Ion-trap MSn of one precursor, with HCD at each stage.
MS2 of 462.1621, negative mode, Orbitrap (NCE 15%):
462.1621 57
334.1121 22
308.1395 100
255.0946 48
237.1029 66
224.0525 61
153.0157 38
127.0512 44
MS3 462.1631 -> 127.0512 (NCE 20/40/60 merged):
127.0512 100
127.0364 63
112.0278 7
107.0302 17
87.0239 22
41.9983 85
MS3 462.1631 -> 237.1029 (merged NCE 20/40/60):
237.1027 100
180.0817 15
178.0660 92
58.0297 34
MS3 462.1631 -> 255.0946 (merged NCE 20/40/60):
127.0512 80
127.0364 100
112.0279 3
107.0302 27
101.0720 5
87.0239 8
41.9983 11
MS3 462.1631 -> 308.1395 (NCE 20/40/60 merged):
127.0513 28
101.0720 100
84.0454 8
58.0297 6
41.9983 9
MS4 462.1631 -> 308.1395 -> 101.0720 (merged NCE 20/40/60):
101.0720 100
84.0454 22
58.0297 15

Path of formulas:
C26H22F2N3O3- -(C21H15F2NO)-> C5H7N2O2-
C26H22F2N3O3- -(C11H9F2NO2)-> C15H13N2O-
C26H22F2N3O3- -(C14H9NO)-> C12H13F2N2O2-
C26H22F2N3O3- -(C8H4F2O)-> C18H18N3O2- -(C14H9NO)-> C4H9N2O-
ADDUCT: [M-H]-
FORMULA: C26H23F2N3O3
CLASS: Organic acids and derivatives > Carboxylic acids and derivatives > Amino acids, peptides, and analogues
SMILES: c1c(F)cc(F)cc1CC(=O)NC(C)C(=O)NC1C(=O)N(C)c2ccccc2-c2ccccc21
